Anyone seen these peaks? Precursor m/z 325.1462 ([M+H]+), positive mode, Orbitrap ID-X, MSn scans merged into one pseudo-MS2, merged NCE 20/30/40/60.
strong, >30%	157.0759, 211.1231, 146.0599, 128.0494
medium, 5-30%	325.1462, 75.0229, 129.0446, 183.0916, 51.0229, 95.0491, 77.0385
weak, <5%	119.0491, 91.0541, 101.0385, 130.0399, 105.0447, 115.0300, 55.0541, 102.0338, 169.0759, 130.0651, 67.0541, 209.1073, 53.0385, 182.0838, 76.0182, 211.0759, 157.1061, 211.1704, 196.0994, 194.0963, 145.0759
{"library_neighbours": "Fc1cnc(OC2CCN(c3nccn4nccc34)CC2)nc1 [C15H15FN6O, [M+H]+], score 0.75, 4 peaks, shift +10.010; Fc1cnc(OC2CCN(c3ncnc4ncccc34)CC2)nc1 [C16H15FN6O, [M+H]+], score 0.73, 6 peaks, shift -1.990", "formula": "C18H17FN4O", "diagnostic_ions": "77.0385 = phenyl", "smiles": "Fc1cnc(OC2CCN(c3ccc4ccccc4n3)CC2)nc1"}
